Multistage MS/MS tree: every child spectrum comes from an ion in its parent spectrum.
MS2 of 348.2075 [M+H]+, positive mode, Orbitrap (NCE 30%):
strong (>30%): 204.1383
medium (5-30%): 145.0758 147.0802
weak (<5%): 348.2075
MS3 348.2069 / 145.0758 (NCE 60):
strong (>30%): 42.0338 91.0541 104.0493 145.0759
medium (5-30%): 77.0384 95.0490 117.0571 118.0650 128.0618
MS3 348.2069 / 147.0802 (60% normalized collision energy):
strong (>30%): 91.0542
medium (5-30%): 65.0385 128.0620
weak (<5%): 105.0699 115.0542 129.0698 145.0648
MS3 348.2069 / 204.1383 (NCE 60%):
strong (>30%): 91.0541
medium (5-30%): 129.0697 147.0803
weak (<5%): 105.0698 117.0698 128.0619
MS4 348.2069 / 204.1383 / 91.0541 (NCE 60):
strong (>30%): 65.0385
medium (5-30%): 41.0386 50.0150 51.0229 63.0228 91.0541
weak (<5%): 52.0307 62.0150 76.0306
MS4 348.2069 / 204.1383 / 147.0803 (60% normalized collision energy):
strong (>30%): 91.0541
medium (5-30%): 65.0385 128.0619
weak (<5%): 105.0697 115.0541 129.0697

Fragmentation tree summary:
C22H26N3O+, minus C13H17NO gives C9H9N2+
C22H26N3O+, minus C12H15N3 gives C10H11O+
C22H26N3O+, minus C9H8N2 gives C13H18NO+, minus C6H11NO gives C7H7+
C22H26N3O+, minus C9H8N2 gives C13H18NO+, minus C3H7N gives C10H11O+
Question: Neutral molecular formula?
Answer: C22H25N3O
Question: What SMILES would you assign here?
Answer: O=C(CCCc1ccccc1)NCCCn1ccnc1-c1ccccc1
